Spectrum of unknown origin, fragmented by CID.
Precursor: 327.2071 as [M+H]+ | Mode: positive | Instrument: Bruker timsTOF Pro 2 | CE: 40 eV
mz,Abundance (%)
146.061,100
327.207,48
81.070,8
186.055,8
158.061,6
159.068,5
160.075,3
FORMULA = C20H26N2O2
SMILES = O=C(Cn1ccc(=O)c2ccccc21)NCCCC1CCCCC1
